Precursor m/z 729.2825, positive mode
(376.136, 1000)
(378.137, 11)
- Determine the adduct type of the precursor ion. [2M+Na]+
- What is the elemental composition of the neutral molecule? C18H24FNO3S
- Which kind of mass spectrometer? Bruker timsTOF Pro 2
- Collision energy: 40 eV
- Collision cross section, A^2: 272.4
